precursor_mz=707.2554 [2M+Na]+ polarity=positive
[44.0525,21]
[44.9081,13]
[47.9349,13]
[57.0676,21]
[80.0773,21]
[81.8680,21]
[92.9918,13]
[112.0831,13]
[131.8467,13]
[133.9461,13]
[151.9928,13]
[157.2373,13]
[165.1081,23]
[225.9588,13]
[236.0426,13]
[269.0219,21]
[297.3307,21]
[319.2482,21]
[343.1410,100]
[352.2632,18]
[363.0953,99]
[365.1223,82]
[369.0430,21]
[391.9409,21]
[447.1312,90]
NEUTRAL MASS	342.1328
FORMULA	C17H18N4O4
FRAGMENTS	365.1223 C17H18N4NaO4+
RDBE	11
GROUPS	amide; benzene ring; pyrazole
SMILES	Cc1nc2ccc(C(=O)NC3COCC3Oc3cnn(C)c3)cc2o1
INSTRUMENT	Bruker timsTOF Pro 2
COLLISION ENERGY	stepped 20/40/60 eV
CCS	248.5
